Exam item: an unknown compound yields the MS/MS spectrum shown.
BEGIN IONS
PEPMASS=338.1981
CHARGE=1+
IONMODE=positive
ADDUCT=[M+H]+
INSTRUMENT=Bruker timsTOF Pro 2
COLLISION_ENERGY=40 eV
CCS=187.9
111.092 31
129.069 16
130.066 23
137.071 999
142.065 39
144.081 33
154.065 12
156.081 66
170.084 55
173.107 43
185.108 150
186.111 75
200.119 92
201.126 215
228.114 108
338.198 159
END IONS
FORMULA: C19H23N5O
GROUPS: amide; aniline nitrogen; benzene ring; pyridine; pyrazole
SMILES: Cc1nn(C)c(C)c1C(=O)NCc1cc(N(C)C)nc2ccccc12
